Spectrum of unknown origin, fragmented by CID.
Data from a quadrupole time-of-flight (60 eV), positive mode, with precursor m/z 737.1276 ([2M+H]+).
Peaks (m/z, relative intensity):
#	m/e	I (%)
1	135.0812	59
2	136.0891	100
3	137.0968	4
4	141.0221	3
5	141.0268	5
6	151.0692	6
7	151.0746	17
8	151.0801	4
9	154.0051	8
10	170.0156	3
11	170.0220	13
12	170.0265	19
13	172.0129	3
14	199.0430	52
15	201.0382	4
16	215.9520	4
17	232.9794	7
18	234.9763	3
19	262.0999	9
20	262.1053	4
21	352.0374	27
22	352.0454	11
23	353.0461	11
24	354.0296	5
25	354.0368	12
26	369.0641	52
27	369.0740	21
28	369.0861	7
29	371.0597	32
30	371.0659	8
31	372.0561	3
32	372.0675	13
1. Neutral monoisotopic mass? 368.0598
2. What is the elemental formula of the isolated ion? C32H35Cl2N4O8S2+
3. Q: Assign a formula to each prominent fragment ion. 199.0430 C9H11O3S+; 170.0265 C7H8NO2S+; 135.0812 C9H11O+
4. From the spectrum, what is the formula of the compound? C16H17ClN2O4S
5. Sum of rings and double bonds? 9
6. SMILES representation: COc1cc(C)c(S(=O)(=O)Nc2ccc(C(N)=O)c(Cl)c2)cc1C
7. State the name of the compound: 2-chloro-4-(4-methoxy-2,5-dimethylbenzenesulfonamido)benzamide
